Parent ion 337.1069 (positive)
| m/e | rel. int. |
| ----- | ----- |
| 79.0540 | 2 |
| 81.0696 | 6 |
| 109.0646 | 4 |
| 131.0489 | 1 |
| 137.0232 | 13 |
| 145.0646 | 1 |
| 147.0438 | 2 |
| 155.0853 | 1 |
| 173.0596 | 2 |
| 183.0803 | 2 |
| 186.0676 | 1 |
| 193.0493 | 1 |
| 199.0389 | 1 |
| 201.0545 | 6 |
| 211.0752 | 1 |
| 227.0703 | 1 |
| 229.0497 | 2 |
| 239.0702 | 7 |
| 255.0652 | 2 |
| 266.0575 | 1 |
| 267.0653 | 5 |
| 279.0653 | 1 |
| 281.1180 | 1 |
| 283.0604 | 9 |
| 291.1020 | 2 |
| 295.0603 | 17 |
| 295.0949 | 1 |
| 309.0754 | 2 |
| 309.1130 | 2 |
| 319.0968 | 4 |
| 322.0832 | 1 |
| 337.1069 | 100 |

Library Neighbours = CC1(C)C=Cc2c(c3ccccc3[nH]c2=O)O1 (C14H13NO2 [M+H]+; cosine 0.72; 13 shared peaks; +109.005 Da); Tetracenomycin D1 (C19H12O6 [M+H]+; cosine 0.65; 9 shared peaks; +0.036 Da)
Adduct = [M+H]+
Neutral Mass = 336.0998
Formula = C20H16O5
Neutral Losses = H2O (water) to 319.0968
Class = Phenylpropanoids and polyketides > Isoflavonoids
Np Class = Shikimates and Phenylpropanoids / Isoflavonoids / Isoflavones
Smiles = c1cc2c(=O)c(-c3ccc4c(c3O)C=CC(C)(C)O4)coc2cc1O
Name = Glabrone
Instrument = Orbitrap ID-X
Collision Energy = stepped or merged NCE 20/45/60
